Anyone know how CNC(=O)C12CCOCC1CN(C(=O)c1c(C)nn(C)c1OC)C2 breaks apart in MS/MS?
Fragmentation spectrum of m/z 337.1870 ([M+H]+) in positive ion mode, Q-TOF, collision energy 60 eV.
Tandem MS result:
intense, over 30%: 138.043 153.067
moderate, 5 to 30%: 137.035
faint, up to 5%: 125.072 126.092
Collision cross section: 178.4
